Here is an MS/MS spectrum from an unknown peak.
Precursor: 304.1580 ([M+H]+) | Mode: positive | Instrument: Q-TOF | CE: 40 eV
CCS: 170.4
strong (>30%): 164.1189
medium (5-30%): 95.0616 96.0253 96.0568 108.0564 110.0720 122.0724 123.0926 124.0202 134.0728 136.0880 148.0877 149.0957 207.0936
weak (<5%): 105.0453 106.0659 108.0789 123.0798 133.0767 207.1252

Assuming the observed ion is [M+H]+, M is 304.1580 - 1.0073 = 303.1507 Da.
Of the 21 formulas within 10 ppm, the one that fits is C15H18FN5O (+3.9 ppm, RDBE 9).
Fragment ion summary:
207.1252 C10H15N4O+, loss of C5H4FN
207.0936 C11H12FN2O+, loss of C4H7N3
124.0202 C6H3FNO+, loss of C9H16N4
96.0253 C5H3FN+, loss of C10H16N4O
Substructures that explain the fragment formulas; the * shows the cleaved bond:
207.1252 *C(=O)NC1CCCN(c2ccnn2C)C1
207.0936 *CCCC(C*)NC(=O)c1ccc(F)cn1
124.0202 *C(=O)c1ccc(F)cn1
96.0253 *c1ccc(F)cn1
Taken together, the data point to Cn1nccc1N1CCCC(NC(=O)c2ccc(F)cn2)C1 (C15H18FN5O).
